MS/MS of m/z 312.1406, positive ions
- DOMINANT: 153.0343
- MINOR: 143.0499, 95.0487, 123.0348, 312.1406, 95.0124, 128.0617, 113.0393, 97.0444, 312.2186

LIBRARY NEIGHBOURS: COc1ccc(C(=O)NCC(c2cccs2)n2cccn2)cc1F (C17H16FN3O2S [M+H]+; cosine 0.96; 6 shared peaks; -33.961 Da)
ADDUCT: [M+H-H2O]+
CANDIDATE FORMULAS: C19H20FNO3 (+3.5 ppm), C10H25FN5O2PS (-3.6 ppm), C17H17F2N5 (-4.0 ppm), C11H25ClFN5OS (-4.1 ppm); 24 CHNOPSFCl formulas within 5 ppm
FORMULA: C19H20FNO3
FRAGMENTS: 153.0343 C8H6FO2+
SMILES: COc1ccc(C(=O)NCC(O)(c2ccccc2)C2CC2)cc1F
INSTRUMENT: Orbitrap ID-X
COLLISION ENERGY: stepped or merged NCE 20/30/60
